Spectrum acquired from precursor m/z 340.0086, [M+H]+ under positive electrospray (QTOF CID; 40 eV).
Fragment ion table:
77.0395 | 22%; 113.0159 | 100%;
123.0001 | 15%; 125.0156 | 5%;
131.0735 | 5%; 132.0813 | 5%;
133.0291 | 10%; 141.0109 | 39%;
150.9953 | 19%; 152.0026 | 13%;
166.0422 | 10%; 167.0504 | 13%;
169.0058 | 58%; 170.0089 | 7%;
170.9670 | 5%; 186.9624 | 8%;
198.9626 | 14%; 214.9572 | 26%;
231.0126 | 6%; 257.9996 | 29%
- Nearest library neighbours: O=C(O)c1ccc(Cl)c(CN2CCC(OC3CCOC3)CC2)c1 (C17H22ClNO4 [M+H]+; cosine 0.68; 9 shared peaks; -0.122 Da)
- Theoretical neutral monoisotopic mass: 339.0002
- Molecular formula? C11H14ClNO5S2
- Product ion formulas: 169.0058 C8H6ClO2+; 141.0109 C7H6ClO+; 113.0159 C6H6Cl+
- Canonical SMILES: Cc1c(C(=O)O)cc(Cl)cc1S(=O)(=O)NCC[S+](C)[O-]
